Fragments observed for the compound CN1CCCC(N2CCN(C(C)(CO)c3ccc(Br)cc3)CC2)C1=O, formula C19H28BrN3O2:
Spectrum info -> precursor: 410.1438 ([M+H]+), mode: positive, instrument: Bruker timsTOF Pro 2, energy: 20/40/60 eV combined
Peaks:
SMALL PEAKS, below 5% | 91.0544 [C7H7+]
MID-SIZE PEAKS, 5-30% | 84.0811 [C5H10N+] / 139.1234 [C8H15N2+] / 212.9913 [C9H10BrO+]
BIG PEAKS, above 30% of base peak | 198.1607 [C10H20N3O+] / 410.1435 [C19H29BrN3O2+]
CCS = 188.5
